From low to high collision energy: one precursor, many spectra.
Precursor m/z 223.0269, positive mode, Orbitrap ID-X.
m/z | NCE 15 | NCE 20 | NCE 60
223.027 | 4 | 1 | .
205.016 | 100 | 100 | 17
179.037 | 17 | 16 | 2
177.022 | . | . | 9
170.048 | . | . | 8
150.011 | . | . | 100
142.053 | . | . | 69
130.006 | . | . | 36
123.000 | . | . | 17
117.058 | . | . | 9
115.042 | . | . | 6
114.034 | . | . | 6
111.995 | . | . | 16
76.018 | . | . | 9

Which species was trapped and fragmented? [M+H]+. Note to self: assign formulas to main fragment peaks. 205.016 C10H6ClN2O+; 179.037 C9H8ClN2+; 142.053 C9H6N2+; 111.995 C5H3ClN+. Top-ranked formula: C10H7ClN2O2. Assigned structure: O=C(O)c1cccn1-c1ncccc1Cl.
